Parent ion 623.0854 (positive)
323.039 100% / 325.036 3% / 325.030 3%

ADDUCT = [2M+Na]+
FORMULA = C11H10F2N4O2S
INSTRUMENT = Bruker timsTOF Pro 2
COLLISION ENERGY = 20 eV
CCS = 226.3
